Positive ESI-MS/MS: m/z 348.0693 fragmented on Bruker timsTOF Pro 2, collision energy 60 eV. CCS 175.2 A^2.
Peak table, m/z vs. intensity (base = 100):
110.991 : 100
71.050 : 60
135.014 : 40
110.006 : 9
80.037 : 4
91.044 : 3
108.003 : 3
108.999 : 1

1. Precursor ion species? [M+H]+
2. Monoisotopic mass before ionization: 347.0610
3. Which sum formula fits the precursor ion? C12H18N3O5S2+
4. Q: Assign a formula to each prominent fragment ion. 71.050 C4H7O+
5. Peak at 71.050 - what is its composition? C4H7O+
6. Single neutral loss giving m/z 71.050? C8H11N3O4S2
7. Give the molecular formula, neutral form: C12H17N3O5S2
8. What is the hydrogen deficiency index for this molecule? 6
9. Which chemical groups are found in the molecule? methoxy; sulfonamide; thiophene
10. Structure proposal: COCC(CS(=O)(=O)NCc1noc(-c2cccs2)n1)OC
11. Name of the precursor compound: 2,3-dimethoxy-N-{[5-(thiophen-2-yl)-1,2,4-oxadiazol-3-yl]methyl}propane-1-sulfonamide
